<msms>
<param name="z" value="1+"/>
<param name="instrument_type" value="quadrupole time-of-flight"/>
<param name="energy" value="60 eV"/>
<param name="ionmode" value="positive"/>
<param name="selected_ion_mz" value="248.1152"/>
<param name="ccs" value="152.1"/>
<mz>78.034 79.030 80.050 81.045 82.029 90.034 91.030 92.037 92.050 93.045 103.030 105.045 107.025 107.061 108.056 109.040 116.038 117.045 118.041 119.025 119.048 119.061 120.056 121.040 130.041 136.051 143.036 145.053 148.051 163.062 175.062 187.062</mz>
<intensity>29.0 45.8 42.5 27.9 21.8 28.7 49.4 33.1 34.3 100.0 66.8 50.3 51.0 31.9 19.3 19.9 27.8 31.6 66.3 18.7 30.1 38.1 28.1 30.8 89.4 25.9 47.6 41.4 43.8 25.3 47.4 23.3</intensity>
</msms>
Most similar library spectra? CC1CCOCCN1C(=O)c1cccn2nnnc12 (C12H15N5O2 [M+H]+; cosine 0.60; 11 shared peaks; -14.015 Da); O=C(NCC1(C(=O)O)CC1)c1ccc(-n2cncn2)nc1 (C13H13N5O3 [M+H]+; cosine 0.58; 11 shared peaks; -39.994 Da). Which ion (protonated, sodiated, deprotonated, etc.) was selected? [M+H]+. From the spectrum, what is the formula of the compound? C11H13N5O2. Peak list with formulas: 175.062 C8H7N4O+, 143.036 C7H3N4+, 118.041 C6H4N3+, 93.045 C5H5N2+, 79.030 C4H3N2+. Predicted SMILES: NC(=O)CN(c1ncnc2onc(C)c12)C1CC1.
